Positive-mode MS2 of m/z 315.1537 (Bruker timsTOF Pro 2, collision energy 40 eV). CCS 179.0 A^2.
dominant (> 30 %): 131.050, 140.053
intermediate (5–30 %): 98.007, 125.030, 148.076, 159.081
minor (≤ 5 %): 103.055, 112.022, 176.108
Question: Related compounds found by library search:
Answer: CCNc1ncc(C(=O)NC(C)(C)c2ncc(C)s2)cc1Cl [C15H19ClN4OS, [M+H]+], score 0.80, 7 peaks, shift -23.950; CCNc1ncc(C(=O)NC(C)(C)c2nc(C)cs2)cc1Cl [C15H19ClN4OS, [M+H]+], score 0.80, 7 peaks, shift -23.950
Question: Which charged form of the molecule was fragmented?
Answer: [M+H]+
Question: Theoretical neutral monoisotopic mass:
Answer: 314.1453
Question: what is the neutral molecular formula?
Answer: C18H22N2OS
Question: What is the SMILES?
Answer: CCC(C)(NC(=O)c1ccc(C2CCC2)cc1)c1nccs1
